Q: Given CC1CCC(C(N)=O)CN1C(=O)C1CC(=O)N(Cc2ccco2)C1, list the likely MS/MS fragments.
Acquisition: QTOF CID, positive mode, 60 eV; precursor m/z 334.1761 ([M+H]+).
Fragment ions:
mz,intensity,formula
79.055,7,C6H7+
81.034,100,C5H5O+
81.071,12,C6H9+
98.097,6,C6H12N+
109.065,7,C7H9O+
112.040,7,C5H6NO2+
126.092,12,C7H12NO+
Ion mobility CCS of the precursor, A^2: 177.9
